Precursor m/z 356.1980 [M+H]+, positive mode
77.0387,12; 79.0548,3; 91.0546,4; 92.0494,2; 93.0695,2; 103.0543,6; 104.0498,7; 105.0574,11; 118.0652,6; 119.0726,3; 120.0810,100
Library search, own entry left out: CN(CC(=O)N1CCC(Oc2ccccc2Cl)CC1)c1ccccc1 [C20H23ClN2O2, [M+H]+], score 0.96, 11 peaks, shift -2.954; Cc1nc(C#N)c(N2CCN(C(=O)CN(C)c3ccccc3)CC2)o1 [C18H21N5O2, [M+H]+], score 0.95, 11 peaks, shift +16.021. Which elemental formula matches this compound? C20H25N3O3. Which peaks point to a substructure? 77.0387 = phenyl. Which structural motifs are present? amide; aniline nitrogen; benzene ring; piperidine; furan. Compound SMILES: Cc1ccoc1C(=O)NC1CCN(C(=O)CN(C)c2ccccc2)CC1. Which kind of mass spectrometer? Bruker timsTOF Pro 2. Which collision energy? 60 eV. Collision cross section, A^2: 189.7.
